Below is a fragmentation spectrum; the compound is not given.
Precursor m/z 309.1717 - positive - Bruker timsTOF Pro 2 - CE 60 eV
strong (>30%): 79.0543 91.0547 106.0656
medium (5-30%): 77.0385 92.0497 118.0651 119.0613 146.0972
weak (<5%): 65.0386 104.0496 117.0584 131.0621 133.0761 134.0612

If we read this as [M+H]+, the neutral should be 309.1717 - 1.0073 = 308.1644 Da.
Taking C18H20N4O from the 25 candidates at 10 ppm (+2.3 ppm error, RDBE 11).
Explained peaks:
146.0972 C10H12N+, loss of C8H9N3O
119.0613 C7H7N2+, loss of C11H14N2O
118.0651 C8H8N+, loss of C10H13N3O
106.0656 C7H8N+, loss of C11H13N3O
91.0547 C7H7+, loss of C11H14N4O; benzyl/tropylium
79.0543 C6H7+, loss of C12H14N4O
77.0385 C6H5+, loss of C12H16N4O; phenyl
Substructures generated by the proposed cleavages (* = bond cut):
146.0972 *CCCNC(*)c1ccccc1
119.0613 *n1cnc2ccccc21
118.0651 *CNC(*)c1ccccc1
106.0656 *NC(*)c1ccccc1
Note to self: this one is NC(=O)C(NCCCn1cnc2ccccc21)c1ccccc1, C18H20N4O.
Can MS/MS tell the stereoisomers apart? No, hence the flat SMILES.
